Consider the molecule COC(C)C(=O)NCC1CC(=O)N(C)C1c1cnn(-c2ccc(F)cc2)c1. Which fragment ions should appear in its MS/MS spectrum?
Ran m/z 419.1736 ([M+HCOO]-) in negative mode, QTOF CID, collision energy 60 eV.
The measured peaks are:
{"mz_array": [201.083,110.042,150.071,90.035,161.052,110.044,240.057,213.080,105.023,80.051,117.049,258.115,96.045,240.054,120.044],
 "intensity_array": [100.0,21.7,18.6,16.1,12.9,7.6,5.8,4.8,3.1,2.8,2.5,2.3,2.3,2.3,2.1],
 "ion": ["C12H10FN2-","","","C6H4N-","C9H6FN2-","","C13H7FN3O-","","","","","","C5H6NO-","","C7H6NO-"]}
